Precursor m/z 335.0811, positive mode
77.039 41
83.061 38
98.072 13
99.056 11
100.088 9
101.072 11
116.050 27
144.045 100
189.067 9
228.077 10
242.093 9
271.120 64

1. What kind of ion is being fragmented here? [M+H]+
2. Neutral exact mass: 334.0736
3. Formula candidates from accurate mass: C14H14N4O4S (+0.7 ppm), C10H18F3N2O3PS (+3.1 ppm), C10H14N4O9 (-6.7 ppm), C14H14F4N2OS (-7.4 ppm); 98 CHNOPSFCl formulas within 10 ppm
4. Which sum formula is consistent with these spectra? C14H14N4O4S
5. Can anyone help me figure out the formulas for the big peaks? 228.077 C12H10N3O2+; 144.045 C9H6NO+; 116.050 C8H6N+; 77.039 C6H5+
6. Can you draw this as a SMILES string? CN(C)S(=O)(=O)Cc1noc(-c2cc(-c3ccccc3)no2)n1
7. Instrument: Bruker timsTOF Pro 2
8. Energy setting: stepped 20/40/60 eV
9. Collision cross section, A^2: 178.7
